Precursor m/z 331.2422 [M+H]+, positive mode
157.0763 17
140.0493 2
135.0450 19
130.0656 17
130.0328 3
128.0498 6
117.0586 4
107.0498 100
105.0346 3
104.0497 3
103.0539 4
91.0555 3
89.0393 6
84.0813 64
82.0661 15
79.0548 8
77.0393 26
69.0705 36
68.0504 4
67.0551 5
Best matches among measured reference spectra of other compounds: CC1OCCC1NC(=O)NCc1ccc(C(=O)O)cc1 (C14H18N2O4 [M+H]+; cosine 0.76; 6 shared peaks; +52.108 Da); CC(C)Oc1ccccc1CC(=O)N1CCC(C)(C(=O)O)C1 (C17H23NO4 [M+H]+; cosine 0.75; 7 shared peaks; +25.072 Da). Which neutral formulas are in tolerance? C17H34N2O2S (+2.5 ppm), C19H35ClO2 (+7.2 ppm), C22H34S (-9.7 ppm); 12 CHNOPSFCl formulas within 10 ppm. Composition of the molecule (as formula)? C17H34N2O2S. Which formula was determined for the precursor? C17H35N2O2S+. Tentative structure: CC(C)CS(=O)(=O)N1CCC(NC(C)C2CCCCC2)CC1. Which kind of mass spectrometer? Bruker timsTOF Pro 2. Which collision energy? 60 eV. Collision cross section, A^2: 181.1.
